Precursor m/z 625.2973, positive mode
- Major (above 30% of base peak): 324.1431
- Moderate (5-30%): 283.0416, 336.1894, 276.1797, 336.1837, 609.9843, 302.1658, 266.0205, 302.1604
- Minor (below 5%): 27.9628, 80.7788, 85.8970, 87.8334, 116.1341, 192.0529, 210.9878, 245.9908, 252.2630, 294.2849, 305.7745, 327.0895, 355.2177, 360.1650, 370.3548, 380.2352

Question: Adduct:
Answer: [2M+Na]+
Question: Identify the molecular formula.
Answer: C15H19N5O2
Question: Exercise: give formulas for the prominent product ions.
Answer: 324.1431 C15H19N5NaO2+
Question: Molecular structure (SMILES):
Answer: CNC(=O)CN1CCN(C(=O)c2ccc3cc[nH]c3n2)CC1
Question: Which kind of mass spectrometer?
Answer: Bruker timsTOF Pro 2
Question: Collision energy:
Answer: stepped 20/40/60 eV
Question: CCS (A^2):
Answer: 228.9
